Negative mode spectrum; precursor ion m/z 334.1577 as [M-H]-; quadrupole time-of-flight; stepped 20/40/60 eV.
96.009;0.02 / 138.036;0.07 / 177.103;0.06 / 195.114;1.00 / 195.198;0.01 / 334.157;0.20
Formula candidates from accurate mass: C18H26NO3P (-0.2 ppm), C8H24F2N7O3P (+1.0 ppm), C17H22FN3O3 (+1.4 ppm), C14H23F2N3O4 (-2.0 ppm); 35 CHNOPSFCl formulas within 10 ppm. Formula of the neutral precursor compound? C17H22FN3O3. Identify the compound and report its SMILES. NC(=O)CC(NC(=O)c1ccccc1F)C(=O)NC1CCCCC1.
